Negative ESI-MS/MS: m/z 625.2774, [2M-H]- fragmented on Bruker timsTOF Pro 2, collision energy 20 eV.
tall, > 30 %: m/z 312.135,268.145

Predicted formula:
C17H19N3O3
2D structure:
O=C(O)Cc1cccc(NC(=O)c2ccn(C3CCCC3)n2)c1
